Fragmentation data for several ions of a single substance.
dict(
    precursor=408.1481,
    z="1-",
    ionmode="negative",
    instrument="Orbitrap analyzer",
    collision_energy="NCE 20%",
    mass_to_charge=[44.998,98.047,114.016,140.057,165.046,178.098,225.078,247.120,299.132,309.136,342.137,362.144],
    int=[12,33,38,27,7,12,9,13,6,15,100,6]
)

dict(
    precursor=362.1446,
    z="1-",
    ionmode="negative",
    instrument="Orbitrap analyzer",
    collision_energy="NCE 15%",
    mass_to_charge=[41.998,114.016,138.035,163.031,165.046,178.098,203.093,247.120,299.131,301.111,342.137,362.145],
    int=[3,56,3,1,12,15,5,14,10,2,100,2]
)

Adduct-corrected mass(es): 363.1499 from 408.1481 as [M+HCOO]-, 363.1519 from 362.1446 as [M-H]-.
Suggest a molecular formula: C17H19F2N5O2
Which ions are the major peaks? from the [M-H]- precursor, 342.137 C17H17FN5O2-, 247.120 C12H15N4O2-, 203.093 C10H11N4O-, 178.098 C9H12N3O-, 114.016 C5H2F2N-
Tentative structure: N1(C(=O)NC(C)c2c(F)cncc2F)CCc2nn(CC)c(=O)cc2C1
